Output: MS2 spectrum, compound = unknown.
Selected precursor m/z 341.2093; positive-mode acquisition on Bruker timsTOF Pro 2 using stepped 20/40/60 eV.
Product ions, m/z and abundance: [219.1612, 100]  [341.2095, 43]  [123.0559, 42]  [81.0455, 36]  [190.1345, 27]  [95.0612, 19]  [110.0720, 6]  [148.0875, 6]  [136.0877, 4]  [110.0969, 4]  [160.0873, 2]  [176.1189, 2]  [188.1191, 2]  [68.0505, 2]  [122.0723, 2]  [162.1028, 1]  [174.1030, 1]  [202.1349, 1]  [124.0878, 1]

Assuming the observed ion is [M+H]+, M is 341.2093 - 1.0073 = 340.2020 Da.
formula_candidates=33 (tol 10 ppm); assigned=C18H24N6O; error=+2.5 ppm; rdbe=10
Peak-by-peak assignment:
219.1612 C12H19N4+, loss of C6H6N2O
190.1345 C11H16N3+, loss of C7H9N3O
148.0875 C8H10N3+, loss of C10H15N3O
136.0877 C7H10N3+, loss of C11H15N3O
123.0559 C6H7N2O+, loss of C12H18N4
110.0969 C7H12N+, loss of C11H13N5O
110.0720 C5H8N3+, loss of C13H17N3O
95.0612 C5H7N2+, loss of C13H18N4O
81.0455 C4H5N2+, loss of C14H20N4O
Fragment-to-structure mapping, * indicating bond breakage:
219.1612 *N1CC(c2nc(C3CC3)n[nH]2)C(C2CC2)C1
136.0877 *CC(*)c1nc(C2CC2)n[nH]1
123.0559 *C(=O)CCc1c[nH]cn1
110.0969 *C1CN(*)CC1C1CC1
It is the C18H24N6O compound drawn as O=C(CCc1c[nH]cn1)N1CC(c2nc(C3CC3)n[nH]2)C(C2CC2)C1.
